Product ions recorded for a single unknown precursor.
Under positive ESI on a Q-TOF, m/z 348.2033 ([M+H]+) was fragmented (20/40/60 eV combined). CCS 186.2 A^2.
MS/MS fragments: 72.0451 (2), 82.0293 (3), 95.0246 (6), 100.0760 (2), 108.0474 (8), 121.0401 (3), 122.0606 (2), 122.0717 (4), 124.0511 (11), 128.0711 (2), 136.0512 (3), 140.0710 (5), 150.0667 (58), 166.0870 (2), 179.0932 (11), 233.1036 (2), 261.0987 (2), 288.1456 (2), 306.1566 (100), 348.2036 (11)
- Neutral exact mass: 347.1957
- What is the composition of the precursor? C17H26N5O3+
- Major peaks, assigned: 306.1566 C14H20N5O3+; 179.0932 C8H11N4O+; 150.0667 C7H8N3O+; 140.0710 C7H10NO2+; 124.0511 C5H6N3O+; 122.0717 C6H8N3+; 95.0246 C4H3N2O+
- m/z 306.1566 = C14H20N5O3+
- Annotated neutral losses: C3H6 (propene) to 306.1566
- Proposed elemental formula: C17H25N5O3
- Unsaturation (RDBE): 8
- Which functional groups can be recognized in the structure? amide, lactam, aniline nitrogen, pyrimidine
- Structural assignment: CC(C)Oc1ccnc(N2CC(N3CC(C(=O)N(C)C)CC3=O)C2)n1
